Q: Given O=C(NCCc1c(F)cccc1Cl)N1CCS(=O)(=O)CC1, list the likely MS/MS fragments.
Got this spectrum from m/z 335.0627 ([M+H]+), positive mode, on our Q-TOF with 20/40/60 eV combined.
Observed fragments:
strong (>30%): 136.0425 [C4H10NO2S+]
medium (5-30%): 157.0193
weak (<5%): 78.9838 [CH3O2S+] 102.0455 [C8H6+] 102.0475 159.0236
